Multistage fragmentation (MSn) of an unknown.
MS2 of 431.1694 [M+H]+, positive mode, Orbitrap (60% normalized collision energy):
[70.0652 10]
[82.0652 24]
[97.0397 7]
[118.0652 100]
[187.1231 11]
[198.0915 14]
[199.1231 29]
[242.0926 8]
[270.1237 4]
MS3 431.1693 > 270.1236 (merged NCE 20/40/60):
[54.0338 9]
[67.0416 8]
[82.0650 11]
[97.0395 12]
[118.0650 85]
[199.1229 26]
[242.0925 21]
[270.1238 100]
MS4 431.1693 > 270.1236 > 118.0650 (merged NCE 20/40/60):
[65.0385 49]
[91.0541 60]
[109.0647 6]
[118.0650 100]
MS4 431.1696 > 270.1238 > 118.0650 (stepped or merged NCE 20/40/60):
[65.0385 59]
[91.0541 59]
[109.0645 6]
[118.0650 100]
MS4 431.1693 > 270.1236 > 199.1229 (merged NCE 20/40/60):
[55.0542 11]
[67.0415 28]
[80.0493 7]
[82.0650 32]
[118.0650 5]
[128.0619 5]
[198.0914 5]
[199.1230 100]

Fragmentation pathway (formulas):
C22H22F3N4O2+ -(C7H6F3N)-> C15H16N3O2+ -(C7H8N2O2)-> C8H8N+
C22H22F3N4O2+ -(C7H6F3N)-> C15H16N3O2+ -(C7H8N2O2)-> C8H8N+
C22H22F3N4O2+ -(C7H6F3N)-> C15H16N3O2+ -(C2HNO2)-> C13H15N2+
1. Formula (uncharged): C22H21F3N4O2
2. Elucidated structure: Cc1cccc(C2=NC3(CCN(C(=O)Nc4ccccc4C(F)(F)F)CC3)NC2=O)c1
